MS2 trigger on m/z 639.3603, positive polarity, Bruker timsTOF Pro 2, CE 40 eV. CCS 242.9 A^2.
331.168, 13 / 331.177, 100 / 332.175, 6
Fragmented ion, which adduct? [2M+Na]+
Elemental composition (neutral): C15H24N4O3
